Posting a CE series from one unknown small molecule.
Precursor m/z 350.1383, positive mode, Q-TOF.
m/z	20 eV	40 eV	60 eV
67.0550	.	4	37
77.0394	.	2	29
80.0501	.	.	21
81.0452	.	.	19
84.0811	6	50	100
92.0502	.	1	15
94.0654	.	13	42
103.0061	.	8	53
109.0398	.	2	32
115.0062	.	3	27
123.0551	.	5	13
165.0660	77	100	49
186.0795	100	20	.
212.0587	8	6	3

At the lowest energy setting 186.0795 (C8H13ClN3+) is the base peak; at the highest, 84.0811 (C5H10N+) is.
1. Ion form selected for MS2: [M+H]+
2. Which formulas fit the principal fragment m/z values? 186.0795 C8H13ClN3+, 165.0660 C8H9N2O2+, 123.0551 C6H7N2O+, 115.0062 C4H4ClN2+, 109.0398 C5H5N2O+, 103.0061 C3H4ClN2+, 94.0654 C6H8N+, 92.0502 C6H6N+
3. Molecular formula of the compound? C16H20ClN5O2
4. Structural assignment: O=C(Nc1noc2c1CCCC2)N1CCC(n2cc(Cl)cn2)CC1
